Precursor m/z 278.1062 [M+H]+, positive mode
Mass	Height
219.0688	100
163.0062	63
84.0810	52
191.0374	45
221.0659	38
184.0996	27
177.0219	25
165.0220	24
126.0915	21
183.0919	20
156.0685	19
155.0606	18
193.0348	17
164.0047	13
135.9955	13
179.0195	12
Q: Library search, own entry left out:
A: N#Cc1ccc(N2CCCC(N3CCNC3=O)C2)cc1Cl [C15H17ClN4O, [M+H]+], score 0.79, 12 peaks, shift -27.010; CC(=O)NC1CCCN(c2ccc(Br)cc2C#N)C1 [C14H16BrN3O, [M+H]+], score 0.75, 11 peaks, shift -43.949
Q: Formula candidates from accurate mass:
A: C14H16ClN3O (+2.6 ppm), C6H14F3N5O4 (-3.1 ppm), C13H16N3O2P (+3.3 ppm), C7H18F2N3O4P (-5.0 ppm), C7H12F5N5O (+9.8 ppm); 28 CHNOPSFCl formulas within 10 ppm
Q: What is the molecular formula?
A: C14H16ClN3O
Q: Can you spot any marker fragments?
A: 84.0810 = tetrahydropyridinium (piperidine type)
Q: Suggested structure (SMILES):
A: CC(=O)NC1CCCN(c2ccc(C#N)c(Cl)c2)C1
Q: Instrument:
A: Bruker timsTOF Pro 2
Q: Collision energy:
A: 40 eV
Q: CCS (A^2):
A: 166.0
